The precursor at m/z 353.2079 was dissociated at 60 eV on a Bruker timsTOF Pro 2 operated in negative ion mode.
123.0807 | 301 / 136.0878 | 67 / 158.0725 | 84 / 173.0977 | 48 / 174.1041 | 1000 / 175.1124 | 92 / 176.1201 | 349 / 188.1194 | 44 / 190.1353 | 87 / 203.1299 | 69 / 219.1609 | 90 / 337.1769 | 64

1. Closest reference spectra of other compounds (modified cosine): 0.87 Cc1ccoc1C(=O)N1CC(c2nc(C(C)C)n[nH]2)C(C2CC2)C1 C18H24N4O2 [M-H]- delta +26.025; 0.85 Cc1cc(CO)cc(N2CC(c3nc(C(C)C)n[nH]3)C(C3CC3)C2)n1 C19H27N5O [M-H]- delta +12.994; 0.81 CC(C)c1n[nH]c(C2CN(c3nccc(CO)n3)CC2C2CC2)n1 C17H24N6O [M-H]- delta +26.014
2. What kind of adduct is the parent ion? [M-H]-
3. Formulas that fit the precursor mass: C19H26N6O (-4.6 ppm), C20H32FO2P (+7.9 ppm), C17H31N4O2P (-9.3 ppm); 34 CHNOPSFCl formulas within 10 ppm
4. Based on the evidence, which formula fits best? C19H26N6O
5. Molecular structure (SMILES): [nH]1nc(C(C)C)nc1C1CN(C(=O)c2cncnc2CC)CC1C1CC1
